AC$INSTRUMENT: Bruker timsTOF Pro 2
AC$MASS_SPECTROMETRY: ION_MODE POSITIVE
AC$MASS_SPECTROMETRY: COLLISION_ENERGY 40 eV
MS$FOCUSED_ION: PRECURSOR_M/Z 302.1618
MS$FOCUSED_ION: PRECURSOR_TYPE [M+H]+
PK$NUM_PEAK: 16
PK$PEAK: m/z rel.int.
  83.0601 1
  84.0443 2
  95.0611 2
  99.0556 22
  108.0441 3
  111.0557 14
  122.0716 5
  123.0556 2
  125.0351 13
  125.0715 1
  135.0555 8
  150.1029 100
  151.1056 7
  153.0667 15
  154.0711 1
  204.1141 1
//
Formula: C15H19N5O2
Smiles: Cc1cc(NC(=O)CCn2nc(C3CC3)nc2C2CC2)no1
